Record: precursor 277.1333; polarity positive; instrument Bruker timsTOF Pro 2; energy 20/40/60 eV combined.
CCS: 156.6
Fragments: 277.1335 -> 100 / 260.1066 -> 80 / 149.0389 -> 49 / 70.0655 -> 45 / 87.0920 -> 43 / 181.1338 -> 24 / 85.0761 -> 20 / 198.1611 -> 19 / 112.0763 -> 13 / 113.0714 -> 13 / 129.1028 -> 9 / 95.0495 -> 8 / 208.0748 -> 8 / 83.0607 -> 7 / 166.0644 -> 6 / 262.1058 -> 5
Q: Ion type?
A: [M+H]+
Q: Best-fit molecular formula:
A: C10H20N4O3S
Q: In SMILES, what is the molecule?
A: C1CCC1(N)CC(=O)N1CCN(S(N)(=O)=O)CC1
